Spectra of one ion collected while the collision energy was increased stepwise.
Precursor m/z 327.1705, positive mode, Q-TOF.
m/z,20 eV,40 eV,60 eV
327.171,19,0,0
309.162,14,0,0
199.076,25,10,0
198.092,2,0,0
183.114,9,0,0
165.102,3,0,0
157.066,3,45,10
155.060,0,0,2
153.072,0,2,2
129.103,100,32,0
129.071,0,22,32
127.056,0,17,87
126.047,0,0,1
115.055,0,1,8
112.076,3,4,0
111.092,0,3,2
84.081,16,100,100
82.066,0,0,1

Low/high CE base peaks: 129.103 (C6H13N2O+) / 84.081 (C5H10N+).
- Precursor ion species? [M+H]+
- Formula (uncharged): C19H22N2O3
- Translate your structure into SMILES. O=C(CCOc1ccc2ccccc2c1)NC1CCCCNC1=O
